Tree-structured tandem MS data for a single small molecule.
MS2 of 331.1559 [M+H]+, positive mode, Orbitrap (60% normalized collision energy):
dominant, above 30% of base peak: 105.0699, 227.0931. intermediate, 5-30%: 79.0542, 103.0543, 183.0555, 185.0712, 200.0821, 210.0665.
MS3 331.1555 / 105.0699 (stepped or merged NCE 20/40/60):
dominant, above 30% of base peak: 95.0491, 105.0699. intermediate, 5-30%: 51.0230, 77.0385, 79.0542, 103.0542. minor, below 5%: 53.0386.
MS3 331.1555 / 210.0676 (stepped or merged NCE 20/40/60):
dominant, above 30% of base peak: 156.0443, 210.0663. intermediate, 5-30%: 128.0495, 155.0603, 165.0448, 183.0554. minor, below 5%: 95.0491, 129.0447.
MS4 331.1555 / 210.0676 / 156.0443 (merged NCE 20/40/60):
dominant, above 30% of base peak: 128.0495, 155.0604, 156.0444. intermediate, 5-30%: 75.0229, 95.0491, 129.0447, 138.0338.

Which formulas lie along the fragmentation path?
C20H19N4O+, minus C12H10N4O gives C8H9+
C20H19N4O+, minus C8H11N gives C12H8N3O+, minus C2H2N2 gives C10H6NO+
{"formula": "C20H18N4O", "class": "Substituted pyrroles", "smiles": "CC(Nc1ncnc2[nH]c(-c3ccc(O)cc3)cc12)c1ccccc1"}
